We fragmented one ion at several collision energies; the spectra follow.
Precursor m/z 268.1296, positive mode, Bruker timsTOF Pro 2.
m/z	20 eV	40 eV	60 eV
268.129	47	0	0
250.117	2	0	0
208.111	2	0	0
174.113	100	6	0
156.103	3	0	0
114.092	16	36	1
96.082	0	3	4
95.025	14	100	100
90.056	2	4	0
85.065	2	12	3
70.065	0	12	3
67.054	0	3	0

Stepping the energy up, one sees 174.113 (C8H16NO3+) lose its lead to 95.025 (C4H3N2O+).
- Which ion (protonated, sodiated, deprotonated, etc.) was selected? [M+H]+
- Fragment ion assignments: 174.113 C8H16NO3+; 114.092 C6H12NO+; 95.025 C4H3N2O+; 85.065 C5H9O+; 70.065 C4H8N+
- So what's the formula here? C12H17N3O4
- Assigned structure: O=C(O)CCN(CC1CCCO1)C(=O)c1cn[nH]c1
